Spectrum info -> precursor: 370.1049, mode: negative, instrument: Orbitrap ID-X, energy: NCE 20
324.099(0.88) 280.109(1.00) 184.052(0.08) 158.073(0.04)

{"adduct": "[M+HCOO]-", "candidate_formulas": "C10H20F4NO4P (+0.3 ppm), C10H21ClN5O3P (-1.1 ppm), C17H15N3O4 (+1.4 ppm), C14H16FN3O5 (-2.2 ppm), C11H16N7O3P (+4.5 ppm); 26 CHNOPSFCl formulas within 5 ppm", "formula": "C17H15N3O4", "fragments": "324.099 C17H14N3O4-, 280.109 C16H14N3O2-, 184.052 C10H6N3O-", "smiles": "Cc1ccc(CC(=O)Nc2cccc(-n3ccc(C(=O)O)n3)c2)o1"}
